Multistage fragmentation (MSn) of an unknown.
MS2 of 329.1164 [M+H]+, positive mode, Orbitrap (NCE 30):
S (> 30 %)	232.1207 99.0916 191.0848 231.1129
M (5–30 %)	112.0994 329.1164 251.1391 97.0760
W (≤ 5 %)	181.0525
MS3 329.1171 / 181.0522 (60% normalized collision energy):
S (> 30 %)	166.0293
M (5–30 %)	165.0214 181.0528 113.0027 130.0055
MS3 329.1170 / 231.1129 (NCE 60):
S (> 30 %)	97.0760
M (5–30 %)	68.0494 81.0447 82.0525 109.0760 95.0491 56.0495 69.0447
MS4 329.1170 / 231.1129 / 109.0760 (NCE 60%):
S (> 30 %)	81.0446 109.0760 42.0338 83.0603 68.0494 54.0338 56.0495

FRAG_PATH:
C14H21N2O5S+, minus CH6O3S gives C13H15N2O2+, minus C7H6O2 gives C6H9N2+
1. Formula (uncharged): C14H20N2O5S
2. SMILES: CS(=O)(=O)N1CCN(CCOc2cccc(C(=O)O)c2)CC1
